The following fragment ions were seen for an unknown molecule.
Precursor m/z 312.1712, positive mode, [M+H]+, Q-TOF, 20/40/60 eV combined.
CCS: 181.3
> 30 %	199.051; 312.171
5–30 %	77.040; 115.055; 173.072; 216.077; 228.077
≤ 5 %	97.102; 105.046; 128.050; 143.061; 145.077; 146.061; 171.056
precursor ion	C18H22N3O2+
formula	C18H21N3O2
rdbe	10
name	6-oxo-1-phenyl-N-(2,2,3,3-tetramethylcyclopropyl)-1,6-dihydropyridazine-3-carboxamide
smiles	CC1(C)C(NC(=O)c2ccc(=O)n(-c3ccccc3)n2)C1(C)C
